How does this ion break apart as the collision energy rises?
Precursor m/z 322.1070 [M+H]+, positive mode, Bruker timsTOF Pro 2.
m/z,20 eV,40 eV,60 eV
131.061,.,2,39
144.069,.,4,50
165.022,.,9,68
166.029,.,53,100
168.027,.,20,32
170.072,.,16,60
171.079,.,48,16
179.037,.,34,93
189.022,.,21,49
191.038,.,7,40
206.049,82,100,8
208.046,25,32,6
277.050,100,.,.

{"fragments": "277.050 C12H10ClN4O2+, 206.049 C10H9ClN3+, 191.038 C10H8ClN2+, 189.022 C10H6ClN2+, 179.037 C9H8ClN2+, 170.072 C10H8N3+, 165.022 C8H6ClN2+, 144.069 C9H8N2+", "formula": "C14H16ClN5O2", "smiles": "CCNC(=O)NC(=O)CNc1cc(Cl)ccc1-n1cccn1", "name": "1-(2-{[5-chloro-2-(1H-pyrazol-1-yl)phenyl]amino}acetyl)-3-ethylurea"}
